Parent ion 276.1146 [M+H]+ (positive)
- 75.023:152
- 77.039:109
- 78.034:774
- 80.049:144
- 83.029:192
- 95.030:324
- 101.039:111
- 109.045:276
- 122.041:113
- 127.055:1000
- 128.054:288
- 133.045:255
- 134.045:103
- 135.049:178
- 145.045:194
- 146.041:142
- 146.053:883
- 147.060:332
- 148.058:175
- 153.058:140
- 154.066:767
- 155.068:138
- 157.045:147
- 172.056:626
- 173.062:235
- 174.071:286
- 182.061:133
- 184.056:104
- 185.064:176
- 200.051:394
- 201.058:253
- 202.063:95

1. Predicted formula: C14H14FN3O2
2. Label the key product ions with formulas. 200.051 C12H7FNO+, 172.056 C11H7FN+, 78.034 C5H4N+
3. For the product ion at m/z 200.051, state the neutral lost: C2H8N2O
4. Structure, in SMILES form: N(Cc1cccnc1Oc1cccc(F)c1)C(=O)NC
5. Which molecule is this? 1-{[2-(3-fluorophenoxy)pyridin-3-yl]methyl}-3-methylurea
6. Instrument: Bruker timsTOF Pro 2
7. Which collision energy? 60 eV
8. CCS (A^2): 161.1
